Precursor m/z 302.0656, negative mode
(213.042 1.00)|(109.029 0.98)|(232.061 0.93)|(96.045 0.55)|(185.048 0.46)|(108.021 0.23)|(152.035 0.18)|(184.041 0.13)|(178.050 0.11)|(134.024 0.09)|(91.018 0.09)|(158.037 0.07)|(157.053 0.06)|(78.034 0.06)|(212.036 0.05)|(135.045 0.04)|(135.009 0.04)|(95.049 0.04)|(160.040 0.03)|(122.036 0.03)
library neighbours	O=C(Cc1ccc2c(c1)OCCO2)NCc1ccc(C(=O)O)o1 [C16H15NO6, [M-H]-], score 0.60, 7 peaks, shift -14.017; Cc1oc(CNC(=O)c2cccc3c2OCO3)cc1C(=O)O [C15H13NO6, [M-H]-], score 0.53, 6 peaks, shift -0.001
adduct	[M-H]-
candidate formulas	C10H20Cl2FN3S (-3.4 ppm), C15H13NO6 (-4.7 ppm), C8H13ClF3N5O2 (+6.2 ppm), C10H19ClFNO4S (+7.1 ppm); 48 CHNOPSFCl formulas within 10 ppm
formula	C15H13NO6
smiles	O=C(O)c1ccc(CNC(=O)c2cccc3c2OCCO3)o1
instrument	Bruker timsTOF Pro 2
collision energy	40 eV
ccs	190.5
